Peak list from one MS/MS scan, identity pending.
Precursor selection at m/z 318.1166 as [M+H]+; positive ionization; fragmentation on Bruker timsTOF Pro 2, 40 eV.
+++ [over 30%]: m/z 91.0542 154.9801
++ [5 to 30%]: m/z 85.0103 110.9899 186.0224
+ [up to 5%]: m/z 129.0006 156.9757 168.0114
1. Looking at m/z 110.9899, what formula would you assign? C5H3OS+
2. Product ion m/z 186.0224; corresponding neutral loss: C10H12
3. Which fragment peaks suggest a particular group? 91.0542 = benzyl/tropylium
4. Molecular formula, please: C17H19NO3S
5. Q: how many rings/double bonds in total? 9
6. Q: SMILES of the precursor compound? CCC(Cc1ccccc1)N(C)C(=O)c1ccc(C(=O)O)s1
